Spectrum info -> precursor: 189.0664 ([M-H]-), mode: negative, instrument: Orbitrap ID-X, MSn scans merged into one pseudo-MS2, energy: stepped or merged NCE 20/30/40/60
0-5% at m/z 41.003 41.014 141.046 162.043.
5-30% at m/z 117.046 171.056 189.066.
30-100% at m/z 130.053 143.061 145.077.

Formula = C10H10N2O2
Smiles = O=C(O)CCc1nc2ccccc2[nH]1
Name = Procodazole
